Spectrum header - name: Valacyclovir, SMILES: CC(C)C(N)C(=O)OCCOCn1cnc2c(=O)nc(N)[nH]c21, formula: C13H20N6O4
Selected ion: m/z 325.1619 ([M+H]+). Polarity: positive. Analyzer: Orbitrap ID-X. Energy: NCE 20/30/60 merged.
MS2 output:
BIG PEAKS (over 30%):
152.0569 [C5H6N5O+], 72.0807 [C4H10N+]
MID-SIZE PEAKS (5 to 30%):
146.1178 [C7H16NO2+], 153.0409, 84.0807 [C5H10N+], 55.0541 [C4H7+], 73.0283 [C3H5O2+], 156.1022 [C8H14NO2+]
SMALL PEAKS (up to 5%):
45.0334 [C2H5O+], 174.1129 [C8H16NO3+], 135.0302 [C5H3N4O+], 325.1625 [C13H21N6O4+], 110.0349
